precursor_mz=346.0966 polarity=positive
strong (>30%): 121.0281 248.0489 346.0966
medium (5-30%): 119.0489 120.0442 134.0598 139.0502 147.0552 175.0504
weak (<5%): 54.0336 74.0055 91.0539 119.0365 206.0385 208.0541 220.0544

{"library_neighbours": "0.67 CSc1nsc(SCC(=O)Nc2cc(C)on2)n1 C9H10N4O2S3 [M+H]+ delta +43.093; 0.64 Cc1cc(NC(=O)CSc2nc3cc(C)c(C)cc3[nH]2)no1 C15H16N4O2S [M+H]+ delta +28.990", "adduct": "[M+H]+", "formula": "C15H15N5O3S", "fragments": "248.0489 C11H10N3O2S+; 208.0541 C9H10N3OS+; 206.0385 C9H8N3OS+; 139.0502 C6H7N2O2+", "smiles": "c1cc(-c2nnc(SCC(=O)Nc3cc(C)on3)n2C)ccc1O", "instrument": "Orbitrap ID-X", "collision_energy": "stepped or merged NCE 20/30/60"}
